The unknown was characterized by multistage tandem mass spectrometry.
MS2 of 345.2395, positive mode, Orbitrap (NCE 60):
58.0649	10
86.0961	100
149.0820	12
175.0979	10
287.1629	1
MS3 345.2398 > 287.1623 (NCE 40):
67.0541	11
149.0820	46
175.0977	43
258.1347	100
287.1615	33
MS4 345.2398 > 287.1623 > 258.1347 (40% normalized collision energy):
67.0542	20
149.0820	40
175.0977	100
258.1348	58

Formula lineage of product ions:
C18H29N6O+ -(C4H10)-> C14H19N6O+ -(CH3N)-> C13H16N5O+
ADDUCT	[M+H]+
FORMULA	C18H28N6O
SMILES	CCN(CC)CC(=O)NCC1CC(Nc2ncnc3cc(C)[nH]c23)C1
